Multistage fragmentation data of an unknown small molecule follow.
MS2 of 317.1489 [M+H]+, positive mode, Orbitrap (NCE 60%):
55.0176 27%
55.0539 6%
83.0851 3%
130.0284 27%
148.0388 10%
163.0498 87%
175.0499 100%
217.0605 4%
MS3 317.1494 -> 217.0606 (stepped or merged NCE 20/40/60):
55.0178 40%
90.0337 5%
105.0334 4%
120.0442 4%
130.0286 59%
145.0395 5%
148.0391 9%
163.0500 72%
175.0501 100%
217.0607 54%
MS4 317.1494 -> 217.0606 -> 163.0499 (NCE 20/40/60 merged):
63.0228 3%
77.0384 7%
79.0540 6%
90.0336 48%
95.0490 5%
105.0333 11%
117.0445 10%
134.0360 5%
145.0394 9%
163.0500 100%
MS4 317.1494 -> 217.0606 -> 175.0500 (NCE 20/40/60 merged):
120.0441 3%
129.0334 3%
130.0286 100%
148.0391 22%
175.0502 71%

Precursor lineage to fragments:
C17H21N2O4+ -(C6H12O)-> C11H9N2O3+ -(C3H2O)-> C8H7N2O2+
C17H21N2O4+ -(C6H12O)-> C11H9N2O3+ -(C2H2O)-> C9H7N2O2+
Neutral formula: C17H20N2O4
Best-matching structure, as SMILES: C1CCCC(OC(=O)CCn2[nH]c(=O)c3ccccc3c2=O)C1
